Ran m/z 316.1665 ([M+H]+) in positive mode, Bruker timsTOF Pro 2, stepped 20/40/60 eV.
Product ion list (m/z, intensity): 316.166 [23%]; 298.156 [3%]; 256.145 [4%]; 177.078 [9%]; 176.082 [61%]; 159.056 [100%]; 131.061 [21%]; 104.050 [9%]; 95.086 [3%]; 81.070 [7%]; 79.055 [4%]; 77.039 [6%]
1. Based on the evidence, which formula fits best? C17H21N3O3
2. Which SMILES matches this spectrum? Cc1ccn2cc(C(=O)NC3(CC(=O)O)CCCCC3)nc2c1
